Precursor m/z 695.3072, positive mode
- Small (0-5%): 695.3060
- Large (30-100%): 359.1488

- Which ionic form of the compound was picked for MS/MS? [2M+Na]+
- Molecular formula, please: C19H20N4O2
- MS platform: Bruker timsTOF Pro 2
- Which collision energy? 20/40/60 eV combined
- Collision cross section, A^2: 260.1
